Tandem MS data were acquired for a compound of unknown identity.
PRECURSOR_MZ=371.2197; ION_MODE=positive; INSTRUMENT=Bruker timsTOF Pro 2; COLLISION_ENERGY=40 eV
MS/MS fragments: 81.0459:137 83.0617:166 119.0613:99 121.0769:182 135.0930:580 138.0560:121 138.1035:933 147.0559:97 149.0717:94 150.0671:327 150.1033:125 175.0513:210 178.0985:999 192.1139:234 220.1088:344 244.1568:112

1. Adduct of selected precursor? [M+H]+
2. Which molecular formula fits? C19H26N6O2
3. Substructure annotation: amide; lactam; piperidine; imidazole; pyrazole
4. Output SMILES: CCN1C(=O)CC(C(=O)N2CCC(c3cn[nH]c3)CC2)C1c1nccn1C
